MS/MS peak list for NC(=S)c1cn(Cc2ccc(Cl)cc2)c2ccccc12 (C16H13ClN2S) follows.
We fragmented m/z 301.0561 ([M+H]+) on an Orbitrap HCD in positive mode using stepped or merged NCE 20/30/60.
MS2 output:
strong (>30%): 125.0154 284.0296 301.0560
medium (5-30%): 242.0730
weak (<5%): 59.9902
